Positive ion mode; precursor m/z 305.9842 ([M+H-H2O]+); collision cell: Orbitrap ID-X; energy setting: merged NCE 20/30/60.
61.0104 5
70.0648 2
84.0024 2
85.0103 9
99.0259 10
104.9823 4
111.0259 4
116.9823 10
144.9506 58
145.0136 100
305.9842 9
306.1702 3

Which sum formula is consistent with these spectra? C11H14ClNO2S3. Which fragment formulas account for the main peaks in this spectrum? 145.0136 C6H9S2+; 144.9506 C5H2ClOS+; 116.9823 C4H5S2+; 111.0259 C6H7S+; 104.9823 C3H5S2+; 99.0259 C5H7S+; 85.0103 C4H5S+; 61.0104 C2H5S+. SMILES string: O=C(NCC1(O)CSCCSC1)c1ccc(Cl)s1.
